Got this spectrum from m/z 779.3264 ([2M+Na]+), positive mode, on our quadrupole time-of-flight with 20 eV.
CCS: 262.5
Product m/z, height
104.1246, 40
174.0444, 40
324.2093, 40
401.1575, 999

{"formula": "C19H21F3N4O", "precursor_ion": "C38H42F6N8NaO2+", "smiles": "O=C(N1CCCC(Cn2cncn2)C1)C1(c2ccc(C(F)(F)F)cc2)CC1"}
